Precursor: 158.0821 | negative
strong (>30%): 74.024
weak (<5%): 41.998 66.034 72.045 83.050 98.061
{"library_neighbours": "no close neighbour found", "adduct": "[M-H]-", "formula": "C7H13NO3", "precursor_ion": "C7H12NO3-", "fragments": "98.061 C5H8NO-; 74.024 C2H4NO2-", "diagnostic_ions": "74.024 = glycinate", "np_class": "Amino acids and Peptides; Small peptides; Dipeptides", "smiles": "CC(C)CC(=O)NCC(=O)O", "name": "N-Isovaleroylglycine", "instrument": "Orbitrap ID-X", "collision_energy": "NCE 60%"}
